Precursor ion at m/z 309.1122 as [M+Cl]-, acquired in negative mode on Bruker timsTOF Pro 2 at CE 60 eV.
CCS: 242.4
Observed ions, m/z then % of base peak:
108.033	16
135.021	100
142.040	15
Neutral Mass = 274.1430
Formula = C14H18N4O2
Fragments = 135.021 C6H3N2O2-
Rdbe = 8
Smiles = Cn1cc(C(=O)Nc2ccncc2O)c(C(C)(C)C)n1
